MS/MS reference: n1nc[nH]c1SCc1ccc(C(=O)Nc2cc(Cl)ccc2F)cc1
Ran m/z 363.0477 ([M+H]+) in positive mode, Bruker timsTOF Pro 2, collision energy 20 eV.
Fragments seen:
Intense, >30%: 218.039	262.044 | Moderate, 5-30%: 118.042 | Faint, <5%: 149.006	234.049	363.048
